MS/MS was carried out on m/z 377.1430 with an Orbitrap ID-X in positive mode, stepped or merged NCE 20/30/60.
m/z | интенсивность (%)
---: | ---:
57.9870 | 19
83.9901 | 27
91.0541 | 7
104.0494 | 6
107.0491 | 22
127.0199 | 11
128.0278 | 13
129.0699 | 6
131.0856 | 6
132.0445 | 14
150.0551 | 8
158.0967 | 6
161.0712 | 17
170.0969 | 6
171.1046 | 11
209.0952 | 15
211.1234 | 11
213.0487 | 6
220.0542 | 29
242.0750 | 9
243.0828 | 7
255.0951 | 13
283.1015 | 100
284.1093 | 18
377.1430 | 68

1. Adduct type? [M+H-H2O]+
2. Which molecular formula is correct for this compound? C21H22N4O2S
3. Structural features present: ketone; thioether; benzene ring
4. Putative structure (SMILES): Nn1c(COc2ccccc2)nnc1SCC(=O)c1ccc2c(c1)CCCC2
5. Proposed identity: 2-{[4-amino-5-(phenoxymethyl)-4H-1,2,4-triazol-3-yl]sulfanyl}-1-(5,6,7,8-tetrahydro-2-naphthalenyl)ethanone
